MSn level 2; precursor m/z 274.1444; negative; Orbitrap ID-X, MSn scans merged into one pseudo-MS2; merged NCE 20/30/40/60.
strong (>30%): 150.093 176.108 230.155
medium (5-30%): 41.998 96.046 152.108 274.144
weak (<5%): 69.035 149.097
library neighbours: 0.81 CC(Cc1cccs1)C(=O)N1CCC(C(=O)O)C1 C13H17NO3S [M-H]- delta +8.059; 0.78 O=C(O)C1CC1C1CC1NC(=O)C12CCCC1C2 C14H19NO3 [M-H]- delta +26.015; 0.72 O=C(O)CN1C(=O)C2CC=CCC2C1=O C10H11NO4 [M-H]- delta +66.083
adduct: [M-H]-
candidate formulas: C11H22ClN5O (+1.4 ppm), C16H21NO3 (-1.7 ppm), C9H18FN7O2 (+3.9 ppm), C9H21N7OS (-4.2 ppm); 7 CHNOPSFCl formulas within 5 ppm
formula: C16H21NO3
precursor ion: C16H20NO3-
fragments: 230.155 C15H20NO-; 176.108 C11H14NO-; 150.093 C9H12NO-
neutral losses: CO2 (carbon dioxide) to 230.155
groups: carboxylic acid; amide
smiles: O=C(O)C1CC=CC(NC(=O)C2CC3C=CC2CC3)C1
